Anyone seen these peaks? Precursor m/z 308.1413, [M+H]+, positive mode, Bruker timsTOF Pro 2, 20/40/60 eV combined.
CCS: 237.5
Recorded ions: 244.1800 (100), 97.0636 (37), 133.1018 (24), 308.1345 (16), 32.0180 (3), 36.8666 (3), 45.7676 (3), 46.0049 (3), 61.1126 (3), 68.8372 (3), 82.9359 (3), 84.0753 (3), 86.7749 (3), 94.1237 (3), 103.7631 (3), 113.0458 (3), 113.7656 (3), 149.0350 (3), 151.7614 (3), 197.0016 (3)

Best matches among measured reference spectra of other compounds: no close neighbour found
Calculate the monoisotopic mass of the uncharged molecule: 307.1354
Formula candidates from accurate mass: C10H21F4N3OS (-0.4 ppm), C15H21N3O2S (-4.6 ppm), C10H19ClFN7O (+5.4 ppm), C18H17N3O2 (+6.3 ppm); 32 CHNOPSFCl formulas within 10 ppm
Which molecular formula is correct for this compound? C15H21N3O2S
Compound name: 1-methyl-5-[(2,3,4,5,6-pentamethylbenzenesulfonyl)methyl]-1H-1,2,4-triazole
Top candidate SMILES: Cc1c(C)c(C)c(S(=O)(=O)Cc2ncnn2C)c(C)c1C
